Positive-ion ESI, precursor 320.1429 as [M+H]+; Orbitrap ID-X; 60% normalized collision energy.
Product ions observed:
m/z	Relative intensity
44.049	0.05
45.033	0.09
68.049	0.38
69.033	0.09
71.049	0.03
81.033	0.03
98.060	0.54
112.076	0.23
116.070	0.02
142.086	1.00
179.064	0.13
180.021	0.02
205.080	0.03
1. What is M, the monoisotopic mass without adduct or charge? 319.1354
2. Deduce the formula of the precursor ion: C16H22N3O2S+
3. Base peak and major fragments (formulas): 142.086 C7H12NO2+, 98.060 C5H8NO+, 68.049 C4H6N+
4. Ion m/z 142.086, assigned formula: C7H12NO2+
5. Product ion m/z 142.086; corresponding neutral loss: C9H10N2S
6. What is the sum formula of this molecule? C16H21N3O2S
7. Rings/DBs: 8
8. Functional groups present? amide, thiophene, pyrazole
9. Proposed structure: n1c(C)c(-c2cccs2)c(C)n1CCNC(=O)C1CCOC1
10. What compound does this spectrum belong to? N-{2-[3,5-dimethyl-4-(thiophen-2-yl)-1H-pyrazol-1-yl]ethyl}oxolane-3-carboxamide
